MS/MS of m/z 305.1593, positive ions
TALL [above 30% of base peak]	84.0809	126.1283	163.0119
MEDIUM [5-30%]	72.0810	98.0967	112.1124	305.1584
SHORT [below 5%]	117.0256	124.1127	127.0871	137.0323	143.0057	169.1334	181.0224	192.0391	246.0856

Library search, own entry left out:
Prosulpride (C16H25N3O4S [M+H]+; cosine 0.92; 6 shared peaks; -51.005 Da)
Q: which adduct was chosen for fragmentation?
[M+H]+
Monoisotopic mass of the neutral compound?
304.1511
Formula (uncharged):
C13H19F3N4O
Key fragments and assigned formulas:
163.0119 C5H2F3N2O+, 126.1283 C8H16N+, 112.1124 C7H14N+, 98.0967 C6H12N+, 84.0809 C5H10N+
Assigned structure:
CCCN1CCCC1CNC(=O)c1nc[nH]c1C(F)(F)F
MS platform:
Bruker timsTOF Pro 2
CE:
40 eV
Collision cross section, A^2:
163.7
